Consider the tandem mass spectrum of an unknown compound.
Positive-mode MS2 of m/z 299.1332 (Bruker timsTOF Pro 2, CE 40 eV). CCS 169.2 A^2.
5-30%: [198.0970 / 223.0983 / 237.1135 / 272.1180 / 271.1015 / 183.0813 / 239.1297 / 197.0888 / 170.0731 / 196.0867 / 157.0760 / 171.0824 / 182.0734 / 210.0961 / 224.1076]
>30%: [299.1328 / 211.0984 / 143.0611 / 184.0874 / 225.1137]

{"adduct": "[M+H]+", "formula": "C16H18N4S", "smiles": "Cc1cc2nc(N3CCCSCC3)c3ccccc3n2n1"}
